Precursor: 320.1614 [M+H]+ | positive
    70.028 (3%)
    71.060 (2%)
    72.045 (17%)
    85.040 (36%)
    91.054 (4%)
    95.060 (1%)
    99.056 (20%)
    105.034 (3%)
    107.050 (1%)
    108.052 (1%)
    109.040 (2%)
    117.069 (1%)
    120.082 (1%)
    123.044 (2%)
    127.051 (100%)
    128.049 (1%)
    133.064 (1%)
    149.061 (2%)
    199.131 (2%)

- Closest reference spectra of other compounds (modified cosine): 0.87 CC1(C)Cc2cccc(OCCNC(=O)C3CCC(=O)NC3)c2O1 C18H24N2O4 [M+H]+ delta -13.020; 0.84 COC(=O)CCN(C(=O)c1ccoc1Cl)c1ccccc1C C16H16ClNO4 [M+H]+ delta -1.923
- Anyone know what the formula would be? C16H21N3O4
- Proposed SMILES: CC1(C)Cc2cccc(OCCNC(=O)C3CNC(=O)N3)c2O1
- MS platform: Bruker timsTOF Pro 2
- CE: 60 eV
- CCS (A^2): 172.0
